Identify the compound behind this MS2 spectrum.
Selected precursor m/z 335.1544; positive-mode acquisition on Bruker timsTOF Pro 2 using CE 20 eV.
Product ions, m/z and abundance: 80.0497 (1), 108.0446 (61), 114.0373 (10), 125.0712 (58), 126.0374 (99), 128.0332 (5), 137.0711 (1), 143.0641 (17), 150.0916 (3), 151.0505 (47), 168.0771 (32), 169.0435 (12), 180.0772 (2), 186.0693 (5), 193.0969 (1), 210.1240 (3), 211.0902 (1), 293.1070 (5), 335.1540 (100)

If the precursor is [M+H]+, then M = 335.1544 - 1.0073 = 334.1471 Da.
With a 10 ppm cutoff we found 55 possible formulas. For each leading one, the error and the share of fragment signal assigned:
C13H23FN4O3S -1.1 ppm, 98%
C16H22N4O2S +2.3 ppm, 98%
C14H27N2O3PS -2.6 ppm, 86%
C9H19FN10OS +6.9 ppm, 74%
C13H26N4O2S2 -7.8 ppm, 83%
Tie-break: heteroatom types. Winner C16H22N4O2S (+2.3 ppm, RDBE 8); runner-up C13H23FN4O3S needs more element kinds.
Main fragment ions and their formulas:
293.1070 C13H17N4O2S+, loss of propene (C3H6)
169.0435 C7H9N2OS+, loss of C9H14N2O
168.0771 C7H10N3O2+, loss of C9H13NS
151.0505 C7H7N2O2+, loss of C9H16N2S
143.0641 C6H11N2S+, loss of C10H12N2O2
126.0374 C6H8NS+, loss of C10H15N3O2
125.0712 C6H9N2O+, loss of C10H14N2OS
114.0373 C5H8NS+, loss of C11H15N3O2
108.0446 C6H6NO+, loss of C10H17N3OS
Confirmed: CCCOc1ncccc1CNC(=O)NCc1sc(C)nc1C (C16H22N4O2S).
